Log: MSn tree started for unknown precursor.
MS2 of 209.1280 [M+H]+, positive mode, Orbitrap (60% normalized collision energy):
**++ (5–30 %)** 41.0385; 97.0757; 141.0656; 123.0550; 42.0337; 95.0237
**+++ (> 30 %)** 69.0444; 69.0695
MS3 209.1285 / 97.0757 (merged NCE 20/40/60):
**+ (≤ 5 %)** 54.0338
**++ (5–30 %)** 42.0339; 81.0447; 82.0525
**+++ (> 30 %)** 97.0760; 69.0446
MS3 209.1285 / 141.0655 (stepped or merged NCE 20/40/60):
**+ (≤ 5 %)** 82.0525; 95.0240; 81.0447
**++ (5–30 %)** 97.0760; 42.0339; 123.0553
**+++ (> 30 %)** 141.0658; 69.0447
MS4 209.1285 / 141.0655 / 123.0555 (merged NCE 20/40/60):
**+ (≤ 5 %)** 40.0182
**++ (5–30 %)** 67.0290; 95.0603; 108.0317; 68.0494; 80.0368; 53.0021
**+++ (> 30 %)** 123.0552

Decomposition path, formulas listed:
C11H17N2O2+, minus C6H8O2 gives C5H9N2+
C11H17N2O2+, minus C5H8 gives C6H9N2O2+, minus H2O gives C6H7N2O+
{"formula": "C11H16N2O2", "smiles": "C1CCCC1n1ncc(C(=O)O)c1CC"}
